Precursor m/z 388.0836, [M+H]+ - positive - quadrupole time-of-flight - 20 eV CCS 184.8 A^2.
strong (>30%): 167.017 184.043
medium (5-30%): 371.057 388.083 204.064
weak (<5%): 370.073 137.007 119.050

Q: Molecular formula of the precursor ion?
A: C17H17F3NO4S+
Q: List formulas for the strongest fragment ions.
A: 371.057 C17H14F3O4S+; 370.073 C17H15F3NO3S+; 204.064 C9H9F3NO+
Q: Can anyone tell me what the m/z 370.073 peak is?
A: C17H15F3NO3S+
Q: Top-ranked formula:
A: C17H16F3NO4S
Q: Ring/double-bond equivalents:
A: 9
Q: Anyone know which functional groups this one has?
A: amide; alcohol; benzene ring; thiophene; trifluoromethyl
Q: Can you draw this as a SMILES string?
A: O=C(NC(CO)c1ccccc1OC(F)(F)F)c1cc2c(s1)CCOC2
Q: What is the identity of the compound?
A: N-{2-hydroxy-1-[2-(trifluoromethoxy)phenyl]ethyl}-4H,6H,7H-thieno[3,2-c]pyran-2-carboxamide
